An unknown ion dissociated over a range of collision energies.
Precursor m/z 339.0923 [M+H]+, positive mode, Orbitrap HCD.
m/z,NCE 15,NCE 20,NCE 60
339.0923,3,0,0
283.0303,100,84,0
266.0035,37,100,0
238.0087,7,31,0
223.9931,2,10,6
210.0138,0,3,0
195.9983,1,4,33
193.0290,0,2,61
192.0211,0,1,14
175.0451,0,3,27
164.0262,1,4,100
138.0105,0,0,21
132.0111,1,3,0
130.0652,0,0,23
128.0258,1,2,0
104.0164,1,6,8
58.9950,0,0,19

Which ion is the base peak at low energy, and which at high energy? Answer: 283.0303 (C12H12ClN2O2S+) and 164.0262 (C9H7ClN+), respectively.
Which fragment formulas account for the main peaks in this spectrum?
283.0303 C12H12ClN2O2S+, 266.0035 C12H9ClNO2S+, 238.0087 C11H9ClNOS+, 195.9983 C9H7ClNS+, 192.0211 C10H7ClNO+, 175.0451 C10H9NS+, 164.0262 C9H7ClN+, 130.0652 C9H8N+
Neutral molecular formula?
C16H19ClN2O2S
Inferred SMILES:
Clc1ccc(-c2cc(CSCC(=O)NC(C)(C)C)on2)cc1
